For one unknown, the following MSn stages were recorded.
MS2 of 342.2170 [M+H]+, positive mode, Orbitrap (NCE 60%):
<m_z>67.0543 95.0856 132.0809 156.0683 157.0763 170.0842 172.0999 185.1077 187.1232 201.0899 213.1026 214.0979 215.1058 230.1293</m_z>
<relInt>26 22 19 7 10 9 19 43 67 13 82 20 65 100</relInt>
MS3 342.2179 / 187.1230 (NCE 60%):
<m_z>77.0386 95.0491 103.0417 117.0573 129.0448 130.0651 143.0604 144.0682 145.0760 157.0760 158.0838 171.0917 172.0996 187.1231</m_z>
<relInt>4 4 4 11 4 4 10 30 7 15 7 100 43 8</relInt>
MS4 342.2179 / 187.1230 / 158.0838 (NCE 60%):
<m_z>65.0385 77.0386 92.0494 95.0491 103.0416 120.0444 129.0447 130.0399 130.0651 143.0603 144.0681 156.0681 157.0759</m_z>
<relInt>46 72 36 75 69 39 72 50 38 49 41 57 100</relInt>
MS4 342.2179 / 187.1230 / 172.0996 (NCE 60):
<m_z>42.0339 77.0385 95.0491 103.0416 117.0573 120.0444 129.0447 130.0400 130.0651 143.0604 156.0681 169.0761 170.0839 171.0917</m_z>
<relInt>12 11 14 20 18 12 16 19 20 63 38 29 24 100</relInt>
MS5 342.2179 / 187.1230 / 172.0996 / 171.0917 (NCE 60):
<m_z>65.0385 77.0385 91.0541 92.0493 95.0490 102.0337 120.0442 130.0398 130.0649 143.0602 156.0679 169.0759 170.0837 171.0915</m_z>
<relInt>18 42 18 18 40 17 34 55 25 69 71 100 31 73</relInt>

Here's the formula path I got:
C20H28N3O2+, minus C8H13NO2 gives C12H15N2+, minus C2H5 gives C10H10N2+
C20H28N3O2+, minus C8H13NO2 gives C12H15N2+, minus CH3 gives C11H12N2+, minus H gives C11H11N2+
FORMULA	C20H27N3O2
SMILES	CCc1nc2ccc(C(=O)NC3CCC(CO)CC3)cc2nc1CC
NAME	2,3-diethyl-N-[(1s,4s)-4-(hydroxymethyl)cyclohexyl]quinoxaline-6-carboxamide
